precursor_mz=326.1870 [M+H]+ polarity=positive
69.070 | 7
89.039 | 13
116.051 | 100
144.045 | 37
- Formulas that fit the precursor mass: C16H24FN3O3 (-1.4 ppm), C19H23N3O2 (+2.1 ppm), C9H21F2N9O2 (+3.4 ppm), C9H24FN9OS (-3.5 ppm), C14H23F4N3O (+6.1 ppm); 27 CHNOPSFCl formulas within 10 ppm
- Formula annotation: C19H23N3O2
- Major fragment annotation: 144.045 C9H6NO+; 116.051 C8H6N+; 69.070 C5H9+
- Which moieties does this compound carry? amide, benzene ring, indole, pyrrolidine
- SMILES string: O=C(NC1CCN(C(=O)C2CCCC2)C1)c1cccc2cc[nH]c12
- MS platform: Bruker timsTOF Pro 2
- Which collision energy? 60 eV
- CCS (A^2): 182.9
